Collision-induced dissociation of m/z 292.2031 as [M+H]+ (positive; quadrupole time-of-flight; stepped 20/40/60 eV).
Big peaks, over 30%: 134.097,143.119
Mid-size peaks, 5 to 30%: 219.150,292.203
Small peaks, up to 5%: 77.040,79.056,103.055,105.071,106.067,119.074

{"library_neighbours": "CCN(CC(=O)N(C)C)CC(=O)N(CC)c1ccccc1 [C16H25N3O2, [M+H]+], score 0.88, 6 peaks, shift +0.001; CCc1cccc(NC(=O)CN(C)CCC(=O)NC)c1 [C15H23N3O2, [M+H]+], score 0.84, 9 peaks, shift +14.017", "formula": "C16H25N3O2", "rdbe": "6", "groups": "amide, tertiary amine, benzene ring", "smiles": "CCNC(=O)CN(CC)CC(=O)Nc1cccc(CC)c1"}
